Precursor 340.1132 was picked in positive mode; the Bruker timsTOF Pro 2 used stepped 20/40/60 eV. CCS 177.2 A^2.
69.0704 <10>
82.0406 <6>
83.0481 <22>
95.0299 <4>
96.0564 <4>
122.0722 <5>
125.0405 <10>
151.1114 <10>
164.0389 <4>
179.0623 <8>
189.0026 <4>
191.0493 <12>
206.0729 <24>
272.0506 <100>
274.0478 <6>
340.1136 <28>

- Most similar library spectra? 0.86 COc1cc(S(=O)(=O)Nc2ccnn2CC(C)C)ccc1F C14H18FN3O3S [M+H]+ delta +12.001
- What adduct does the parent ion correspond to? [M+H]+
- Which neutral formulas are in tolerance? C11H21ClF3NO5 (-0.3 ppm), C15H18FN3O3S (+1.9 ppm), C14H20ClF2NO4 (+3.0 ppm), C14H23ClFNO3S (-3.5 ppm), C11H22F4NO2PS (+4.2 ppm); 75 CHNOPSFCl formulas within 10 ppm
- Identify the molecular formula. C15H18FN3O3S
- For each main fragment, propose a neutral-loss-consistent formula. 272.0506 C10H11FN3O3S+, 189.0026 C7H6FO3S+, 125.0405 C7H6FO+, 95.0299 C6H4F+, 69.0704 C5H9+
- Give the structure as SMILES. COc1cc(S(=O)(=O)Nc2ccnn2C(C)C2CC2)ccc1F
